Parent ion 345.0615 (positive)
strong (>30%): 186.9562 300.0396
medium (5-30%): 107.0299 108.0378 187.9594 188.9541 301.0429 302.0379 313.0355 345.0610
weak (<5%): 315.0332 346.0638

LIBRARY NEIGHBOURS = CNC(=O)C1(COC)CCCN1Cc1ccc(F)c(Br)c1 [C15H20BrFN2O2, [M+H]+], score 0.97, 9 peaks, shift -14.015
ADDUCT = [M+H]+
FORMULA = C14H18BrFN2O2
PRECURSOR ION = C14H19BrFN2O2+
FRAGMENTS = 313.0355 C13H15BrFN2O+, 300.0396 C13H16BrFNO+, 186.9562 C7H5BrF+, 108.0378 C7H5F+, 107.0299 C7H4F+
NEUTRAL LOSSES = CH4O (methanol) to 313.0355, CH3NO (formamide (or NH3 + CO)) to 300.0396
RDBE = 6
GROUPS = amide, methoxy, tertiary amine, benzene ring, pyrrolidine, aryl fluoride, aryl bromide
SMILES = COCC1(C(N)=O)CCCN1Cc1cccc(Br)c1F
INSTRUMENT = Bruker timsTOF Pro 2
COLLISION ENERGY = 20/40/60 eV combined
CCS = 167.7
